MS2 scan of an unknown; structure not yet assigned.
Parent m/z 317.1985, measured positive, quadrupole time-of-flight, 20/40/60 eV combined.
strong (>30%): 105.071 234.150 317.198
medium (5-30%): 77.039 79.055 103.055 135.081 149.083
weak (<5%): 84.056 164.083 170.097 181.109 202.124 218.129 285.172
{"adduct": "[M+H]+", "formula": "C17H24N4O2", "smiles": "COCc1cccc(CN2CC(OC)CC2c2nc(C)n[nH]2)c1"}
